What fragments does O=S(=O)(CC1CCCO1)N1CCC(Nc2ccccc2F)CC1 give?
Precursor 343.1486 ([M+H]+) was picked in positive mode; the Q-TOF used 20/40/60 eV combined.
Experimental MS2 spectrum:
82.0657:3[C5H8N+] 83.0499:6[C5H7O+] 84.0816:10[C5H10N+] 85.0659:9[C5H9O+] 114.0923:4 146.0274:3[C5H8NO2S+] 147.0118:8[C5H7O3S+] 149.0277:18[C5H9O3S+] 168.1391:12 178.0540:70[C6H12NO3S+] 232.1010:100[C10H18NO3S+] 343.1494:53[C16H24FN2O3S+]
CCS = 174.2
